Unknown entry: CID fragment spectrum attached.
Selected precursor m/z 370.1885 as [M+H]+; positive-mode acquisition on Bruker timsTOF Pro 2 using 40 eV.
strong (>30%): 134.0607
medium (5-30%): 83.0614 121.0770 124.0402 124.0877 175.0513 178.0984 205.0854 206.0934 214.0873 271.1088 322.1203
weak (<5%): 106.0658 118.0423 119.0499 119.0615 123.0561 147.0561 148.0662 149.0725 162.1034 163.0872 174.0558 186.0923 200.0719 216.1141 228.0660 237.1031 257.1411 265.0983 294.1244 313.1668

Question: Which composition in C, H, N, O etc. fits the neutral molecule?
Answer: C19H23N5O3
Question: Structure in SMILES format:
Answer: c1(C(N)=O)cccc(CN(C)C(=O)C2CC(=O)N(C)C2c2nccn2C)c1
